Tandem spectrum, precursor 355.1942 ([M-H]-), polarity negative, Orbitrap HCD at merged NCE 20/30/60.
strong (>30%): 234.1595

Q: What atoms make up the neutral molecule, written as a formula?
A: C20H25FN4O
Q: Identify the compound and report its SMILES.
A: CC(C)(CC)C1CCc2[nH]nc(C(=O)NN=Cc3ccc(F)cc3)c2C1
